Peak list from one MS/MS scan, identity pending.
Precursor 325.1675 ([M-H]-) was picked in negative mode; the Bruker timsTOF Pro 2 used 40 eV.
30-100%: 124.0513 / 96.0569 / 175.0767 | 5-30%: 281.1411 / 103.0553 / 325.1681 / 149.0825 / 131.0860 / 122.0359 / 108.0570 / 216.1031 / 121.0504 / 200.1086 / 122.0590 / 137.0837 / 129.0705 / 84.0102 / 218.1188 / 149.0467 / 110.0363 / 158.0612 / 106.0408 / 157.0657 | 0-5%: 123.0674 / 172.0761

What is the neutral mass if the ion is [M-H]-? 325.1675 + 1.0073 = 326.1748 Da.
34 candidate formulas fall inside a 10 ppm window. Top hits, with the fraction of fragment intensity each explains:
C9H24FN8O2P +1.2 ppm, 83%
C18H22N4O2 +1.5 ppm, 97%
C15H23FN4O3 -2.0 ppm, 98%
C13H23ClN8 +4.2 ppm, 83%
C15H26N4O2S -8.8 ppm, 97%
Equal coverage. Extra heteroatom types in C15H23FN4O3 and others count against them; C18H22N4O2 stands (+1.5 ppm, RDBE 10).
Fragments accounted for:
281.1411 C16H17N4O-, loss of C2H4O
175.0767 C11H11O2-, loss of C7H10N4
149.0825 C7H9N4-, loss of C11H12O2
131.0860 C10H11-, loss of C8H10N4O2
124.0513 C5H6N3O-, loss of C13H15NO
103.0553 C8H7-, loss of C10H14N4O2
96.0569 C4H6N3-, loss of C14H15NO2
Record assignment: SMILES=Cc1n[nH]c(C2CN(C(=O)c3ccccc3C3(C)CC3)CCO2)n1; formula=C18H22N4O2
Some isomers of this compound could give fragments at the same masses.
